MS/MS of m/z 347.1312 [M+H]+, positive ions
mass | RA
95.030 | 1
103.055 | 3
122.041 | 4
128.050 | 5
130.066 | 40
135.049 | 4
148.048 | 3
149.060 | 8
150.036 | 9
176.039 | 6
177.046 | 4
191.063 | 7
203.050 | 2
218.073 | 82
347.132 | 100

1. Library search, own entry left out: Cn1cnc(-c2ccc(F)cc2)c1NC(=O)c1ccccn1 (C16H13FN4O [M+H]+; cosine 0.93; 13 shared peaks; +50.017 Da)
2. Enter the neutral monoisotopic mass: 346.1230
3. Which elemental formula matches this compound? C20H15FN4O
4. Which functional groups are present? amide; benzene ring; pyridine; imidazole; aryl fluoride
5. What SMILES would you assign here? Cn1cnc(-c2ccc(F)cc2)c1NC(=O)c1nccc2ccccc12
6. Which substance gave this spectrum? N-[4-(4-fluorophenyl)-1-methyl-1H-imidazol-5-yl]isoquinoline-1-carboxamide
7. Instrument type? Bruker timsTOF Pro 2
8. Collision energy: stepped 20/40/60 eV
9. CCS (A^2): 184.0
